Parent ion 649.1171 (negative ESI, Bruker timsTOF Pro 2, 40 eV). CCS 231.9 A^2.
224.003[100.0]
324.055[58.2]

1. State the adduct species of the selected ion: [2M-H]-
2. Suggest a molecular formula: C14H15NO6S
3. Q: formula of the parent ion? C28H29N2O12S2-
4. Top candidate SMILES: CC(C)(CC(=O)O)NS(=O)(=O)c1ccc2oc(=O)ccc2c1
